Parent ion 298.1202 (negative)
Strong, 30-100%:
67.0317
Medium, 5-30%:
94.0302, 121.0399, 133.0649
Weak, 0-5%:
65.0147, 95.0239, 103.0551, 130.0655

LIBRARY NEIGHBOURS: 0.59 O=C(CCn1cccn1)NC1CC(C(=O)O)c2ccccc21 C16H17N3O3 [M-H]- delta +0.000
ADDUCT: [M-H]-
NEUTRAL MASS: 299.1270
FORMULA: C16H17N3O3
PRECURSOR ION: C16H16N3O3-
FRAGMENTS: 133.0649 C9H9O-, 121.0399 C6H5N2O-, 67.0317 C3H3N2-
SMILES: O=C(O)c1cccc2c1CCN(C(=O)CCn1cccn1)C2
NAME: 2-[3-(1H-pyrazol-1-yl)propanoyl]-1,2,3,4-tetrahydroisoquinoline-5-carboxylic acid
INSTRUMENT: Bruker timsTOF Pro 2
COLLISION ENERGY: 60 eV
CCS: 177.7
